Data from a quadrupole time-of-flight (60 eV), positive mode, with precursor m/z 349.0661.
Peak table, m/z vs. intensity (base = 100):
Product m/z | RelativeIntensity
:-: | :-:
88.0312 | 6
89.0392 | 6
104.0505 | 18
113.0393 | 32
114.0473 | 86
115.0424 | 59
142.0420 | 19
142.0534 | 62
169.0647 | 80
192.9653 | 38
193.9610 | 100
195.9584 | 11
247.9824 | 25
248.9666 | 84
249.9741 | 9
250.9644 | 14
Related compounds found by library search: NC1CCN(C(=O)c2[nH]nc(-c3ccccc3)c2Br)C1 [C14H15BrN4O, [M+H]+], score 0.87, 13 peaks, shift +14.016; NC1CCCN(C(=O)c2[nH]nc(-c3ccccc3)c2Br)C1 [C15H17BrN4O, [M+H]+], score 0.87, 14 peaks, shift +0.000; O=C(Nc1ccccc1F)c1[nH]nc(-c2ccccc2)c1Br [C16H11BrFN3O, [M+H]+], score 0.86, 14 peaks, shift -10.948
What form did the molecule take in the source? [M+H]+
Neutral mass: 348.0586
What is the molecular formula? C15H17BrN4O
Q: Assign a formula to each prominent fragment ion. 249.9741 C10H7BrN2O+, 248.9666 C10H6BrN2O+, 247.9824 C10H7BrN3+, 142.0534 C9H6N2+
Translate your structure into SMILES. CC1CN(C(=O)c2[nH]nc(-c3ccccc3)c2Br)CCN1
